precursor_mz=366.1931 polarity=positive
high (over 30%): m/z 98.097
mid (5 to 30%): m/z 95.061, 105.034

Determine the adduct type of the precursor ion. [M+H]+
Formula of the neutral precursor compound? C20H23N5O2
Formula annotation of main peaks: 105.034 C7H5O+, 98.097 C6H12N+, 95.061 C5H7N2+
Enter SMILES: Cn1cc(CC(=O)N2CCCCCC2c2noc(-c3ccccc3)n2)cn1
Record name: 2-(1-methyl-1H-pyrazol-4-yl)-1-[2-(5-phenyl-1,2,4-oxadiazol-3-yl)azepan-1-yl]ethan-1-one
Instrument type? Bruker timsTOF Pro 2
Energy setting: 40 eV
Collision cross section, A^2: 198.5
